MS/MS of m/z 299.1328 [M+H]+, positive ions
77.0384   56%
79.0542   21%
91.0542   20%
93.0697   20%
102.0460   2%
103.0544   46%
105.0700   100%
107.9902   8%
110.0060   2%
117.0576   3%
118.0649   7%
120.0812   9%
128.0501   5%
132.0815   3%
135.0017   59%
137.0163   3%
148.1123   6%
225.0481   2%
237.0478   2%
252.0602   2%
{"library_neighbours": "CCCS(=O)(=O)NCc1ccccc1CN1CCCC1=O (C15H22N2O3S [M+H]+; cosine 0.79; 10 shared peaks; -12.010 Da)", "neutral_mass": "298.1252", "candidate_formulas": "C16H18N4S (+1.0 ppm), C13H19FN4OS (-2.8 ppm), C8H17ClF2N8 (+7.5 ppm), C9H23N4O3PS (+9.0 ppm), C12H20F2O6 (+9.2 ppm); 30 CHNOPSFCl formulas within 10 ppm", "formula": "C16H18N4S", "smiles": "CN(C)Cc1ccccc1CNc1ncnc2ccsc12", "instrument": "Bruker timsTOF Pro 2", "collision_energy": "60 eV", "ccs": "166.2"}
